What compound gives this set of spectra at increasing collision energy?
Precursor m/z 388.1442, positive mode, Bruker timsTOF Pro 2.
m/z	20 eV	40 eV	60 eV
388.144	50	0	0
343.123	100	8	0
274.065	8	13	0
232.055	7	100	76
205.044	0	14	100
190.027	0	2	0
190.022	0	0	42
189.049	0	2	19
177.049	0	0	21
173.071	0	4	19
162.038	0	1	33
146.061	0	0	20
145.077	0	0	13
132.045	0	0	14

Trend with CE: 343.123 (C17H19N4O2S+) dominant early, 205.044 (C10H9N2OS+) dominant late.
1. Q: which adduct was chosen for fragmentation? [M+H]+
2. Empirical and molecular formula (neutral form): C18H21N5O3S
3. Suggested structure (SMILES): CC(=O)Nc1nc(C(=O)Nc2cccc(CN3CCCC3C(N)=O)c2)cs1
4. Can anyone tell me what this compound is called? N-{3-[(2-carbamoylpyrrolidin-1-yl)methyl]phenyl}-2-acetamido-1,3-thiazole-4-carboxamide
